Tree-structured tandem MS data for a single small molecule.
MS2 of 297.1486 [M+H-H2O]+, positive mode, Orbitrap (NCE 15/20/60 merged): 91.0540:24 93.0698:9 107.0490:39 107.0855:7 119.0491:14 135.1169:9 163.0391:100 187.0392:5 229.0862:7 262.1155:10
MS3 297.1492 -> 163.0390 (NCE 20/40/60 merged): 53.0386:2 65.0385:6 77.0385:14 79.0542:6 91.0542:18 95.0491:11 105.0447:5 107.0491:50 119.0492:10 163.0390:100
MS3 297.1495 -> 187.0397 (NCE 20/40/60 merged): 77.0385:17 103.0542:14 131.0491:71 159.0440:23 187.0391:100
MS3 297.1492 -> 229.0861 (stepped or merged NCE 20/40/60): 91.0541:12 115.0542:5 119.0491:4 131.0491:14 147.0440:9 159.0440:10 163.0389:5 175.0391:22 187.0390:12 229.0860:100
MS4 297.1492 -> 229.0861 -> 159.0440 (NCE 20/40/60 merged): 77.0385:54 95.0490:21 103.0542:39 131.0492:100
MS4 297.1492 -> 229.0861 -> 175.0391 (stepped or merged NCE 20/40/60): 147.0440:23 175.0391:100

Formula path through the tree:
C19H21O3+ -(C10H14)-> C9H7O3+
C19H21O3+ -(C5H8)-> C14H13O3+ -(C4H6O)-> C10H7O2+
C19H21O3+ -(C5H8)-> C14H13O3+ -(C4H6)-> C10H7O3+
- From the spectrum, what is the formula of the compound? C19H22O4
- Natural-product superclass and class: Shikimates and Phenylpropanoids; Coumarins; Simple coumarins
- Title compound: Anisocoumarin h
- Proposed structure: CC(C)=CC(O)CC(C)=CCOc1ccc2ccc(=O)oc2c1
